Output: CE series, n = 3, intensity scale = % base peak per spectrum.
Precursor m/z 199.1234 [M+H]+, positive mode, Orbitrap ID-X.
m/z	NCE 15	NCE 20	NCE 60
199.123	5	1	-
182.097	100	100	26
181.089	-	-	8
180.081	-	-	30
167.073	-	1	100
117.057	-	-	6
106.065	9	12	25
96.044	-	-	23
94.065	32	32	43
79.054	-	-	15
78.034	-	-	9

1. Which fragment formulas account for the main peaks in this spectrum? 182.097 C13H12N+, 106.065 C7H8N+, 94.065 C6H8N+, 79.054 C6H7+
2. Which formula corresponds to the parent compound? C13H14N2
3. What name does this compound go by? Lanicemine
4. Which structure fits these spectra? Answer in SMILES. NC(Cc1ccccn1)c1ccccc1
